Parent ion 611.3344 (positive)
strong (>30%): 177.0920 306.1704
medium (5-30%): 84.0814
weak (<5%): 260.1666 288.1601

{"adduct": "[2M+H]+", "formula": "C17H23NO4", "precursor_ion": "C34H47N2O8+", "diagnostic_ions": "84.0814 = tetrahydropyridinium (piperidine type)", "name": "(2R)-1-{4-[(propan-2-yloxy)methyl]benzoyl}piperidine-2-carboxylic acid", "smiles": "O=C(c1ccc(COC(C)C)cc1)N1CCCCC1C(=O)O", "instrument": "Bruker timsTOF Pro 2", "collision_energy": "40 eV", "ccs": "242.8"}
